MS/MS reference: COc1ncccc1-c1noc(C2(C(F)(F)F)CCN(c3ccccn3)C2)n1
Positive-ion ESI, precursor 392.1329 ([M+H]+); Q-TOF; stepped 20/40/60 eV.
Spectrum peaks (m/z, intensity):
W up to 5%: m/z 214.0707, 193.0579 [C7H8F3N2O+], 146.0838, 145.0766 [C9H9N2+], 117.0153, 107.0607 [C6H7N2+]
M 5 to 30%: m/z 175.0670 [C10H8FN2+], 119.0608 [C7H7N2+], 109.0264 [C4H4F3+], 89.0200 [C4H3F2+], 78.0339 [C5H4N+]
S over 30%: m/z 392.1336 [C18H17F3N5O2+], 243.0743, 215.0795 [C10H10F3N2+], 195.0733 [C10H9F2N2+], 137.0214
CCS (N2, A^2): 181.4
